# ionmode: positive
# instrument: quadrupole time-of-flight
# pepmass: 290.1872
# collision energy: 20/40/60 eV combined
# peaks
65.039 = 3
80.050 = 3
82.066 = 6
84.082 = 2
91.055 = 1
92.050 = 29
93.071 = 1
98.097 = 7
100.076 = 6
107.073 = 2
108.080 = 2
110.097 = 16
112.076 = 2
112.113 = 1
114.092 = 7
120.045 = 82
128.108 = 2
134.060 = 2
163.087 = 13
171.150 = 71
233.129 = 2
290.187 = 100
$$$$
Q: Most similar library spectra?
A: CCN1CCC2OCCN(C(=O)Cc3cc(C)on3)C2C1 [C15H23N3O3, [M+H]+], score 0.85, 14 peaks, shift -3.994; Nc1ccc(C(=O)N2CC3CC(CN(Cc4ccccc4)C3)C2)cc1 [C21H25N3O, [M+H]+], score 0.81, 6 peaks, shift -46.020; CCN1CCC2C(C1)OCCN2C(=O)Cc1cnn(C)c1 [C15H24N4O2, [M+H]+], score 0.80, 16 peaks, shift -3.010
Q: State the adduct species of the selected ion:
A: [M+H]+
Q: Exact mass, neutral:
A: 289.1790
Q: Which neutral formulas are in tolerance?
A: C14H28NO3P (-2.6 ppm), C16H23N3O2 (+3.1 ppm), C11H24ClN7 (+6.1 ppm), C11H23F4N3O (+7.6 ppm), C13H27N3O2S (-8.6 ppm); 10 CHNOPSFCl formulas within 10 ppm
Q: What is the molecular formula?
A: C16H23N3O2
Q: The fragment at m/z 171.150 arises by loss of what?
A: C7H5NO
Q: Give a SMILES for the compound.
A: CCN1CCC2C(C1)OCCN2C(=O)Cc1cccnc1
